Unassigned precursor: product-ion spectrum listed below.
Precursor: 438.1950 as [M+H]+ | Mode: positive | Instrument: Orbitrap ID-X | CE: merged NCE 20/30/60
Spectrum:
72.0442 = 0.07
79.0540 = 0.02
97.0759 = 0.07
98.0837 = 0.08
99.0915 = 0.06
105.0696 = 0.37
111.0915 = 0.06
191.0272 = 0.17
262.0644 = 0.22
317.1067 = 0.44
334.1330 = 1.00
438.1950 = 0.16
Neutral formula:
C23H27N5O2S
Putative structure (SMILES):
CC(NC(=O)Cn1nc(C(=O)N2CCN(C)CC2)cc1-c1cccs1)c1ccccc1
